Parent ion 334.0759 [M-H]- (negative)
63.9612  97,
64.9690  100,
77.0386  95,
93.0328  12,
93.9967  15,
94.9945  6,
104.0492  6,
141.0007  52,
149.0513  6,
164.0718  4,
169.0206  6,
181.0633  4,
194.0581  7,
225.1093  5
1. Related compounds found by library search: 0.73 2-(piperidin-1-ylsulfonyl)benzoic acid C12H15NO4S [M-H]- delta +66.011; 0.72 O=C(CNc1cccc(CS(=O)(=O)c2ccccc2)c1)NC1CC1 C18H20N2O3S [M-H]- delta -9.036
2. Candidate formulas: C16H17NO5S (+1.3 ppm), C8H22ClN5O3S2 (-6.2 ppm), C12H10F5N5O (+7.8 ppm), C12H19ClN3O4P (+9.0 ppm), C11H21ClF2NO4P (-9.9 ppm); 80 CHNOPSFCl formulas within 10 ppm
3. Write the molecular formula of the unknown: C16H17NO5S
4. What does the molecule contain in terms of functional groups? carboxylic acid; methoxy; sulfonamide; benzene ring
5. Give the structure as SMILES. COc1ccccc1CN(C)S(=O)(=O)c1cccc(C(=O)O)c1
6. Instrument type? Bruker timsTOF Pro 2
7. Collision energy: 60 eV
8. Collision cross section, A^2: 195.3
